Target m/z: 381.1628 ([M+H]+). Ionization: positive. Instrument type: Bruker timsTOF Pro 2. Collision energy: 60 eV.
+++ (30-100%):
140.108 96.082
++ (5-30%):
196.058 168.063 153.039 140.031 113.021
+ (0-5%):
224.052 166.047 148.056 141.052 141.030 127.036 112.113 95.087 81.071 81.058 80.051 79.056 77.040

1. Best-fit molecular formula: C19H22F2N2O4
2. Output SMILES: O=C(O)CCC1CCCN(C(=O)C2CCN(c3cc(F)cc(F)c3)C2=O)C1
